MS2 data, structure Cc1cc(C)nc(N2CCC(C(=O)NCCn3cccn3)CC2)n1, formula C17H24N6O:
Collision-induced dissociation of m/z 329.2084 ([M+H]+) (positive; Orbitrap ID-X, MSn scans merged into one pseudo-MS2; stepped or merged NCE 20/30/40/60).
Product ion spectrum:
# Mass	rel. int.
136.0868	1.000
162.1025	0.686
67.0289	0.645
218.1288	0.611
261.1709	0.445
125.0708	0.261
190.1338	0.248
200.1181	0.210
329.2083	0.178
112.0755	0.115
107.0603	0.115
66.0337	0.114
94.0650	0.085
161.0947	0.074
53.0385	0.064
138.0912	0.061
93.0572	0.060
42.0338	0.051
82.0650	0.047
188.1181	0.042
